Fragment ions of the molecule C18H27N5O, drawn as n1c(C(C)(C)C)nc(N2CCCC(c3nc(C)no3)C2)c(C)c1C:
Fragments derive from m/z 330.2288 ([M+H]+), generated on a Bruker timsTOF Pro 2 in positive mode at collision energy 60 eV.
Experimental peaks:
192.1497:100[C11H18N3+] 204.1499:66[C12H18N3+] 176.1188:62[C10H14N3+] 149.1075:61[C9H13N2+] 232.1809:52[C14H22N3+] 273.1710:49[C15H21N4O+]
